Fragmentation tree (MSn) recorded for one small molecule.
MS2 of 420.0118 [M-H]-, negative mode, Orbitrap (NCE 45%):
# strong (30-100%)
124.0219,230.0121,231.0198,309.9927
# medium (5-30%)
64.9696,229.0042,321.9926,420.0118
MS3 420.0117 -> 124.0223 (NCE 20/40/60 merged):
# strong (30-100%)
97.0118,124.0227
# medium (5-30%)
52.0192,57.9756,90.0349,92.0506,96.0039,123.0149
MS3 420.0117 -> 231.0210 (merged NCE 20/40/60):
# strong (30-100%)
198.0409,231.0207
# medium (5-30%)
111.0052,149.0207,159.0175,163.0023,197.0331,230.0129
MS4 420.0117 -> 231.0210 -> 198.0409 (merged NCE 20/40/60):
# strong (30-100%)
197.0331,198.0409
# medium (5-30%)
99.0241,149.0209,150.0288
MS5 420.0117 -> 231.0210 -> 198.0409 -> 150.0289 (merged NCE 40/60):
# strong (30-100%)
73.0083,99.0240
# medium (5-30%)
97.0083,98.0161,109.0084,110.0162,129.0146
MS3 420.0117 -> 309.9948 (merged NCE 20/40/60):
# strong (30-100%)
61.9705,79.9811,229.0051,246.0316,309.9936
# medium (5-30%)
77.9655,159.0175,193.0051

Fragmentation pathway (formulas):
C15H13F3N3O2S3- -(C9H7F3N2O2S2)-> C6H6NS-
C15H13F3N3O2S3- -(C6H7NO2S2)-> C9H6F3N2S- -(HS)-> C9H5F3N2- -(FHN2)-> C9H4F2-
What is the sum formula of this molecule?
C15H14F3N3O2S3
What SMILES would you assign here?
c1(C)sc(-c2cc(C(F)(F)F)[nH]n2)cc1S(=O)(=O)NCCc1cccs1
What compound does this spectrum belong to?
2-METHYL-N-[2-(THIOPHEN-2-YL)ETHYL]-5-[5-(TRIFLUOROMETHYL)-1H-PYRAZOL-3-YL]THIOPHENE-3-SULFONAMIDE
